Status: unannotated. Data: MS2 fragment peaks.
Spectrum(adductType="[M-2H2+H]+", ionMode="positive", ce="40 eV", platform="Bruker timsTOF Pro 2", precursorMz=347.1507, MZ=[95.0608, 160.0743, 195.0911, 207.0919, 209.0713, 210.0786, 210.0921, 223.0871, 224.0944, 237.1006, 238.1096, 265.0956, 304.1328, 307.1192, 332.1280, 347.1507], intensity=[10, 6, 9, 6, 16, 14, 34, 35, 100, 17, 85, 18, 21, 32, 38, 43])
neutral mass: 350.1743
precursor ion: C20H19N4O2+
formula: C20H22N4O2
groups: methoxy, tertiary amine, benzene ring, indole
smiles: COc1ccc2[nH]cc(C3=CCN(Cc4nc(C5CC5)no4)CC3)c2c1
name: 3-{1-[(3-cyclopropyl-1,2,4-oxadiazol-5-yl)methyl]-1,2,3,6-tetrahydropyridin-4-yl}-5-methoxy-1H-indole
